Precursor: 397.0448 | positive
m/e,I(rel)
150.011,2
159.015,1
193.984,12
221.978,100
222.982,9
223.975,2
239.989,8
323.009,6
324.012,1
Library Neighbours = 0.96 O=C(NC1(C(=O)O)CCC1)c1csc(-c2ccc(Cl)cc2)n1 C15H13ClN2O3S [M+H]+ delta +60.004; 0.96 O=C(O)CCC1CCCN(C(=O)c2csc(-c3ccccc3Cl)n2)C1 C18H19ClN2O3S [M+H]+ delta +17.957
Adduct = [M+H]+
Formula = C17H17ClN2O3S2
Groups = ester; amide; thioether; benzene ring; thiazole; aryl chloride
Smiles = CCOC(=O)C1CSCCN1C(=O)c1csc(-c2ccccc2Cl)n1
Instrument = Bruker timsTOF Pro 2
Collision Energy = 40 eV
Ccs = 187.4
